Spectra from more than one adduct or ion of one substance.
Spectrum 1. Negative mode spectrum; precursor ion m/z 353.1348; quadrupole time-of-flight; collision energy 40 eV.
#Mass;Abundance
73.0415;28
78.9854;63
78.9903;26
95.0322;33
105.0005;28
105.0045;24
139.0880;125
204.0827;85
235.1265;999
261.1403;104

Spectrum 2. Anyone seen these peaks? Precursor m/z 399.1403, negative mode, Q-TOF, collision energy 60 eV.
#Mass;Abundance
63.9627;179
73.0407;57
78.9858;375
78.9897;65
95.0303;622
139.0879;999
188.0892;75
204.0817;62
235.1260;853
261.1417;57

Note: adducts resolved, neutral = 354.1421 from 353.1348 as [M-H]-; 354.1421 from 399.1403 as [M+HCOO]-.
- Top-ranked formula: C17H23FN2O3S
- Main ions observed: from the [M+HCOO]- precursor, 235.1260 C13H16FN2O-, 139.0879 C7H11N2O-, 95.0303 C6H4F-, 78.9858 CH3O2S-, 63.9627 O2S-
- Suggested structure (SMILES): O=C(CN1CCS(=O)(=O)CC1)NC1(c2ccc(F)cc2)CCCC1
